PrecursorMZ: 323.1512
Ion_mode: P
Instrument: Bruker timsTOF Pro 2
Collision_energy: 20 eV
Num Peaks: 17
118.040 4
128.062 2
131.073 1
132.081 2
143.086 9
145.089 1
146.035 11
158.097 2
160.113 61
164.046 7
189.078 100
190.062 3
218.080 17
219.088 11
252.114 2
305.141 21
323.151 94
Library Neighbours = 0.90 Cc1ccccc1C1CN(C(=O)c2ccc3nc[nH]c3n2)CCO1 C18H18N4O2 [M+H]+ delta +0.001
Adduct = [M+H]+
Formula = C18H18N4O2
Neutral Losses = H2O (water) to 305.141
Smiles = n1c(C(=O)N2CCOC(C)(c3ccccc3)C2)ccc2nc[nH]c12
